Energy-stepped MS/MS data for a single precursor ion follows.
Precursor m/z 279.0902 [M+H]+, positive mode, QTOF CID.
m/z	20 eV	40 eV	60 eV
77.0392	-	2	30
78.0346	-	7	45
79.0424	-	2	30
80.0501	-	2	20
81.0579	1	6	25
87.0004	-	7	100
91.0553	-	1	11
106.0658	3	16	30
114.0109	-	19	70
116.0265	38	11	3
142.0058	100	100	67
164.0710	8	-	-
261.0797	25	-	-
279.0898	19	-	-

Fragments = 261.0797 C14H14ClN2O+, 142.0058 C6H5ClNO+, 116.0265 C5H7ClN+, 114.0109 C5H5ClN+, 106.0658 C7H8N+, 91.0553 C7H7+, 81.0579 C5H7N+, 80.0501 C5H6N+
Formula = C14H15ClN2O2
Name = 4-chloro-N-[4-(2-hydroxyethyl)phenyl]-1-methyl-1H-pyrrole-2-carboxamide
Smiles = Cn1cc(Cl)cc1C(=O)Nc1ccc(CCO)cc1
